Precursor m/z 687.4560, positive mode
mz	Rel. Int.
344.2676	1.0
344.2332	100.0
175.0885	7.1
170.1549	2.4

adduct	[2M+H]+
formula	C20H29N3O2
rdbe	8
smiles	O=C(Nc1cnc2c(c1)CCCC2)N1CCC(O)C(C2CCCC2)C1
instrument	Bruker timsTOF Pro 2
collision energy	40 eV
